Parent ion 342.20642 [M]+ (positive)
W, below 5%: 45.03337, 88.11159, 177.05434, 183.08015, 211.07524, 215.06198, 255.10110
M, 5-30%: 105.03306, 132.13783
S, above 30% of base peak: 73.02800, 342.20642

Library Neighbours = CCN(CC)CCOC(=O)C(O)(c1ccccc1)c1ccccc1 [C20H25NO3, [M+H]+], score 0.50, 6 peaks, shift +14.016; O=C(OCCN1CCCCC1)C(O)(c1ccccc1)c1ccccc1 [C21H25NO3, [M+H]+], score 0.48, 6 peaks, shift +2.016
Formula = C21H28NO3+
Fragments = 255.10110 C16H15O3+; 183.08015 C13H11O+; 132.13783 C7H18NO+; 105.03306 C7H5O+; 88.11159 C5H14N+; 73.02800 C3H5O2+
Class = Diphenylmethanes
Groups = ester, alcohol, quaternary ammonium, benzene ring
Smiles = c1(C(O)(C(=O)OCC[N+](C)(CC)CC)c2ccccc2)ccccc1
Name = Methylbenactyzium
Instrument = Orbitrap ID-X
Collision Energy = NCE 20%
